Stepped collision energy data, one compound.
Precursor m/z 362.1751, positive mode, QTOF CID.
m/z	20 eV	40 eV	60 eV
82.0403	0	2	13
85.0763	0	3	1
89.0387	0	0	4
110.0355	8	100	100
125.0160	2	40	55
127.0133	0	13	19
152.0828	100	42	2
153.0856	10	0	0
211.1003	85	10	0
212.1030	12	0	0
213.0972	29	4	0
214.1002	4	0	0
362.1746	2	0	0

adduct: [M+H]+
fragments: 211.1003 C11H16ClN2+; 125.0160 C7H6Cl+; 110.0355 C4H4N3O+; 82.0403 C3H4N3+
formula: C18H24ClN5O
smiles: CC(C)n1ccc(NC(=O)N2CCN(Cc3ccc(Cl)cc3)CC2)n1
